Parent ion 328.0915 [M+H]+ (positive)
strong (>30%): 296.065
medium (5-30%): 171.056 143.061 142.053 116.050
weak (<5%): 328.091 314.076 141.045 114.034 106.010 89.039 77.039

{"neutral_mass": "327.0831", "candidate_formulas": "C14H12F3N3O3 (+3.5 ppm), C18H15FNO2P (+5.4 ppm), C11H14ClF4N5 (-9.7 ppm); 69 CHNOPSFCl formulas within 10 ppm", "formula": "C14H12F3N3O3", "diagnostic_ions": "77.039 = phenyl", "smiles": "COC(=O)c1cc(C(=O)NCC(F)(F)F)n(-c2ccccc2)n1", "instrument": "Bruker timsTOF Pro 2", "collision_energy": "stepped 20/40/60 eV"}
